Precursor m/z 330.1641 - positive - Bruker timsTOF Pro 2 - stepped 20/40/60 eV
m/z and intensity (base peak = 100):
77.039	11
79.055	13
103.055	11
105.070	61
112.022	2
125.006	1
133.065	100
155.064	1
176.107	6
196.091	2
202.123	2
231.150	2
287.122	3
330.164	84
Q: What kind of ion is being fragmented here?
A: [M+H]+
Q: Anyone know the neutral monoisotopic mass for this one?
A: 329.1562
Q: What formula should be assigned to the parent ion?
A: C18H24N3OS+
Q: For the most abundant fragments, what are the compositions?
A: 176.107 C11H14NO+; 133.065 C9H9O+; 105.070 C8H9+; 103.055 C8H7+; 79.055 C6H7+; 77.039 C6H5+
Q: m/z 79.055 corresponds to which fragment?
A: C6H7+
Q: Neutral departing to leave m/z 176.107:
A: C7H10N2S
Q: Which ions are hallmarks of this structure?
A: 77.039 = phenyl
Q: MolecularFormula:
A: C18H23N3OS
Q: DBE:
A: 9
Q: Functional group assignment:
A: amide; tertiary amine; benzene ring; piperazine; thiazole
Q: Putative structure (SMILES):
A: s1cnc(CCN2CCN(C(=O)c3cc(C)cc(C)c3)CC2)c1
Q: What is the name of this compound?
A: 1-(3,5-dimethylbenzoyl)-4-[2-(1,3-thiazol-4-yl)ethyl]piperazine
